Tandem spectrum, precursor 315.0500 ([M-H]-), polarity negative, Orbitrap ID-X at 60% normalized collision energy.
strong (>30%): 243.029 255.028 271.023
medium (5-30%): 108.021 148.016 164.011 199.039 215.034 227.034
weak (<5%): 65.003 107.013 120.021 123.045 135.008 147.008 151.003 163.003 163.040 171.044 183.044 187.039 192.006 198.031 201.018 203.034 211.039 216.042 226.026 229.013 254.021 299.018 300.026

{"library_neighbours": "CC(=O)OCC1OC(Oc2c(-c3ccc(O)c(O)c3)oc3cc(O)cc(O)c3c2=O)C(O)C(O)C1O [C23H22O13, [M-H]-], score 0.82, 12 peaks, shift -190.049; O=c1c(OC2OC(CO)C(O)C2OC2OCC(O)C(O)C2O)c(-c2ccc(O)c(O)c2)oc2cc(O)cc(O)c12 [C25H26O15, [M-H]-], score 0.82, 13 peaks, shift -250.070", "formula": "C16H12O7", "diagnostic_ions": "151.003 = flavonoid A-ring RDA ion (1,3A-)", "np_class": "Shikimates and Phenylpropanoids > Flavonoids", "smiles": "COc1c(-c2ccc(O)c(O)c2)oc2cc(O)cc(O)c2c1=O", "name": "3-O-Methylquercetin"}
